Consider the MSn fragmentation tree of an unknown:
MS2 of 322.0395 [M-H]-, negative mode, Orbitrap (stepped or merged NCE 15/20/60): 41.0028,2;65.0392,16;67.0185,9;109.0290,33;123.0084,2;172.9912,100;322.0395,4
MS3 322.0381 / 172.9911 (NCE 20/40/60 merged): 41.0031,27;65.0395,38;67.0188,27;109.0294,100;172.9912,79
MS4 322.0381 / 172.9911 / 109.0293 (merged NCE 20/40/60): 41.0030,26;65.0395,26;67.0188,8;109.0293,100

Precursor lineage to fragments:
C14H12NO6S-, minus C8H7NO2 gives C6H5O4S-, minus O2S gives C6H5O2-
Question: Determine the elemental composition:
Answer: C14H13NO6S
Question: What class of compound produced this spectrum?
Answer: Benzenoids > Benzene and substituted derivatives > Benzenesulfonamides
Question: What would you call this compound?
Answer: PS10
Question: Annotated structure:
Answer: O=S(=O)(c1ccc(O)cc1O)N1Cc2cc(O)cc(O)c2C1
